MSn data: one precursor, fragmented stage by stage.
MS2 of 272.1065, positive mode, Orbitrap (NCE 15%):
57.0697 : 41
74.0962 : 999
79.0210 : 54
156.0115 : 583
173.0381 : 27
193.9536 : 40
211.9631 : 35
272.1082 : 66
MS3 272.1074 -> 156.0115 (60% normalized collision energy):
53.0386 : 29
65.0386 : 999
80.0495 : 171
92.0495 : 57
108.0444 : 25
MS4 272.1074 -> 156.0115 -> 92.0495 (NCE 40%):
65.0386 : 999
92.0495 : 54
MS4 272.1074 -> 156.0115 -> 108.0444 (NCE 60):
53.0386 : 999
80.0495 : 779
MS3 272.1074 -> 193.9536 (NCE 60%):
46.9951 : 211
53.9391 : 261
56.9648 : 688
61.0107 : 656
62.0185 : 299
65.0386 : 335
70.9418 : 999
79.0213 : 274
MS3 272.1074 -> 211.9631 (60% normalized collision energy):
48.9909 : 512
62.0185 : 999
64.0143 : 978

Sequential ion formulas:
C11H18N3O3S+ -(C5H12N2O)-> C6H6NO2S+ -(O2S)-> C6H6N+
C11H18N3O3S+ -(C5H12N2O)-> C6H6NO2S+ -(OS)-> C6H6NO+
ADDUCT: [M+H]+
FORMULA: C11H17N3O3S
CLASS: Benzene and substituted derivatives / Benzenesulfonamides
SMILES: CCCCNC(=O)NS(=O)(=O)c1ccc(N)cc1
NAME: Carbutamide
